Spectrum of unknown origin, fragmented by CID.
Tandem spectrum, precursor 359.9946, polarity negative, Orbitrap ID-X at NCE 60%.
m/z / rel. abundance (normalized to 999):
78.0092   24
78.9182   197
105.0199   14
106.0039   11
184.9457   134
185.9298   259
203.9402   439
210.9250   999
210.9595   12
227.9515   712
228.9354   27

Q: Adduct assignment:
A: [M-H]-
Q: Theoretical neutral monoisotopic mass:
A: 361.0022
Q: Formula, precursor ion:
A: C10H11BrN5O5-
Q: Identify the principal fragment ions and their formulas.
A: 78.9182 Br-
Q: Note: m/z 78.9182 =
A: Br-
Q: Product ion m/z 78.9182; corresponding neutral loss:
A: C10H11N5O5
Q: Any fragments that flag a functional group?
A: 78.9182 = bromide
Q: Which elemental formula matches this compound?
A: C10H12BrN5O5
Q: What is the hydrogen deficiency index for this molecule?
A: 7
Q: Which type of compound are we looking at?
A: Nucleosides, nucleotides, and analogues / Purine nucleosides
Q: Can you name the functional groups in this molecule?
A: alcohol; aniline nitrogen; imidazole; pyrimidine; aryl bromide
Q: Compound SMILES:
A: Nc1nc(=O)c2nc(Br)n(C3OC(CO)C(O)C3O)c2[nH]1
Q: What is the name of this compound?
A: 8-Bromoguanosine
